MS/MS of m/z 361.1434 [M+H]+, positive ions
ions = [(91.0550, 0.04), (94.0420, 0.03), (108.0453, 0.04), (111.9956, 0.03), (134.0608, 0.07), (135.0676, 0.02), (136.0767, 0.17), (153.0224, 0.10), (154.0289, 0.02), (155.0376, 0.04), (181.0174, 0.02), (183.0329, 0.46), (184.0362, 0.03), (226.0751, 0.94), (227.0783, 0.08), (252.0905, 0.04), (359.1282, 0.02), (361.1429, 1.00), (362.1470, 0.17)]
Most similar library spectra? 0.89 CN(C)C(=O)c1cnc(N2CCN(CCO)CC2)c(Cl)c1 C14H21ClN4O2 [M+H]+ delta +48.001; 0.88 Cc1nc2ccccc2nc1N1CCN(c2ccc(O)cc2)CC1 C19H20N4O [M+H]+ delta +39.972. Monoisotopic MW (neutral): 360.1353. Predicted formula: C18H21ClN4O2. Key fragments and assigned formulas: 226.0751 C10H13ClN3O+, 183.0329 C8H8ClN2O+, 153.0224 C7H6ClN2+, 136.0767 C8H10NO+, 134.0608 C8H8NO+. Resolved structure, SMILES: CN(C)C(=O)c1cnc(N2CCN(c3ccc(O)cc3)CC2)c(Cl)c1. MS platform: Bruker timsTOF Pro 2. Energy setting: stepped 20/40/60 eV. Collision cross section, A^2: 190.2.
